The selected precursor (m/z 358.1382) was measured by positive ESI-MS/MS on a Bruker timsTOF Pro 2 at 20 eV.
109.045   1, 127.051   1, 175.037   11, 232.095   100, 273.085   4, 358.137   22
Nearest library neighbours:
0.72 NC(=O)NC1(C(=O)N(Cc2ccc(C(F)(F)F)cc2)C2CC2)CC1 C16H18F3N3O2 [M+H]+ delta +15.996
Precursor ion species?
[M+H]+
Give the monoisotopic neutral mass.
357.1300
Molecular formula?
C16H18F3N3O3
Major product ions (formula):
273.085 C12H12F3N2O2+; 232.095 C11H13F3NO+; 175.037 C8H6F3O+
Equivalents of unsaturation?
8
Any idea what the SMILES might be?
CCC(NCc1ccccc1OC(F)(F)F)C(=O)Nc1cc(C)on1
Name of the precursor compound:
N-(5-methyl-1,2-oxazol-3-yl)-2-({[2-(trifluoromethoxy)phenyl]methyl}amino)butanamide
